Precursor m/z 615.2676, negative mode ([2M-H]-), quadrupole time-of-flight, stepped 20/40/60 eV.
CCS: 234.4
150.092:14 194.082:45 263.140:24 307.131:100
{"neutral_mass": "308.1372", "formula": "C15H20N2O5", "smiles": "CC(C)Cc1cc(C(=O)N2CCOCC2C(=O)O)cc(O)n1", "name": "4-[2-hydroxy-6-(2-methylpropyl)pyridine-4-carbonyl]morpholine-3-carboxylic acid"}
